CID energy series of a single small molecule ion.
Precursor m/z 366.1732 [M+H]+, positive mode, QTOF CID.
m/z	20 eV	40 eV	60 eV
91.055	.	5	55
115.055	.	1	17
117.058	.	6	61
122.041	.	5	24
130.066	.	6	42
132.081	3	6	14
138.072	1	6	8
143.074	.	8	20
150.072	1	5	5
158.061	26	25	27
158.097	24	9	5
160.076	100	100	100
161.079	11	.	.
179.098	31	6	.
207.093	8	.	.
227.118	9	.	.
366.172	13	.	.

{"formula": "C20H20FN5O", "smiles": "Cc1ccc(-n2cc(C(=O)N3CCN(c4ccccc4F)CC3)nn2)cc1"}
